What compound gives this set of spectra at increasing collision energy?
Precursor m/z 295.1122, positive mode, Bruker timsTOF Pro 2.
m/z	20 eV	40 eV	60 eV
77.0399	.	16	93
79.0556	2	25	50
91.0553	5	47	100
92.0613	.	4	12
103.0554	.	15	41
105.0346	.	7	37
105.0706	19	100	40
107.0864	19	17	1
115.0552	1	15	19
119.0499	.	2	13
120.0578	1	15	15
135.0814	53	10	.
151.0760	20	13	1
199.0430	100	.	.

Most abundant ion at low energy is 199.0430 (C9H11O3S+); at high energy it is 91.0553 (C7H7+).
How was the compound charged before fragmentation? [M+H]+
Which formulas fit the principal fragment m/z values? 199.0430 C9H11O3S+, 135.0814 C9H11O+, 120.0578 C8H8O+, 119.0499 C8H7O+, 115.0552 C9H7+, 107.0864 C8H11+, 105.0706 C8H9+, 103.0554 C8H7+
Formula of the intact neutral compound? C14H18N2O3S
Proposed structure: COc1ccc(S(=O)(=O)n2nc(C)cc2C)c(C)c1C
